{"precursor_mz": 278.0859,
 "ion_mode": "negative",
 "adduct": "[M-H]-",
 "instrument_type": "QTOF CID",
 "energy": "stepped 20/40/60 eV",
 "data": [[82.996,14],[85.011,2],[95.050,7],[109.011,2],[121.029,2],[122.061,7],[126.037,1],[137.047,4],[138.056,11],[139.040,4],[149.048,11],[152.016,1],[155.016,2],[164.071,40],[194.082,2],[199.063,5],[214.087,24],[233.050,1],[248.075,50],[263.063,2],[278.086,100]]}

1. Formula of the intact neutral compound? C14H17NO3S
2. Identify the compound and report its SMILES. Cc1cc(C(=O)NC(CCO)c2cccs2)c(C)o1
